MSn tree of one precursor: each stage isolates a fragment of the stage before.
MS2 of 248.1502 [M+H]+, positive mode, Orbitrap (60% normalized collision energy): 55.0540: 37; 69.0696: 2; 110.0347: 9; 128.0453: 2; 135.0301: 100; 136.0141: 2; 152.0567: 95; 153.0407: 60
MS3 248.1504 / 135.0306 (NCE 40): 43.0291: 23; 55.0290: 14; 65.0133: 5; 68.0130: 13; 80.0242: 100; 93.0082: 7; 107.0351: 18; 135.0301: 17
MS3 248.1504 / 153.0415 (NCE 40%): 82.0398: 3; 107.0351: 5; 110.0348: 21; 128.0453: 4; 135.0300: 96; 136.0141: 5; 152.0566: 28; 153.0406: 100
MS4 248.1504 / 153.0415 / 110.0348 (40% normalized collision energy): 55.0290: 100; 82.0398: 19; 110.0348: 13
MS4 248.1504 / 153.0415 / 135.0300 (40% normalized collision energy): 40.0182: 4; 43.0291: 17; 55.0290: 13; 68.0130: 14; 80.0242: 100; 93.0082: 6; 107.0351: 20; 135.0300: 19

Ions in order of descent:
C12H18N5O+, minus C7H15N gives C5H3N4O+
Formula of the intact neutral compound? C12H17N5O. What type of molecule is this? Imidazopyrimidines / Purines and purine derivatives. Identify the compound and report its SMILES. Nc1nc(OCC2CCCCC2)c2[nH]cnc2n1.
